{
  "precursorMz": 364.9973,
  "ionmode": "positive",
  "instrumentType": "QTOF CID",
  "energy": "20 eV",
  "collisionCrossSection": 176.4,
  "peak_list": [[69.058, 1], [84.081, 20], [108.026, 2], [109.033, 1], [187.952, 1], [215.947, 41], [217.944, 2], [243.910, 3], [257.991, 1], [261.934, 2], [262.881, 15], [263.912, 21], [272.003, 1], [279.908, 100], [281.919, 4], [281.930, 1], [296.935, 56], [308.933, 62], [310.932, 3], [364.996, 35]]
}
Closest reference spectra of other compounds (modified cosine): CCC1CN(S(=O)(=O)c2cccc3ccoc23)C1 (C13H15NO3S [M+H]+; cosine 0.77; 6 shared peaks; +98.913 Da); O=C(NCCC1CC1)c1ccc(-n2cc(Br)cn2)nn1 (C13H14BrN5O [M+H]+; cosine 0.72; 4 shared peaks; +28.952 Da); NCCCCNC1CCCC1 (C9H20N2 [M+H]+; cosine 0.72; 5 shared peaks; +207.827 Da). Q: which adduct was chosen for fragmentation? [M+H]+. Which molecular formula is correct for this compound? C12H14BrFN2O3S. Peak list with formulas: 296.935 C7H7BrFN2O3S+, 279.908 C7H4BrFNO3S+, 215.947 C7H4BrFNO+. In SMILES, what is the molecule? CCC1CC1NS(=O)(=O)c1cc(C(N)=O)c(F)cc1Br. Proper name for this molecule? 4-bromo-5-{[(1R,2R)-2-ethylcyclopropyl]sulfamoyl}-2-fluorobenzamide.
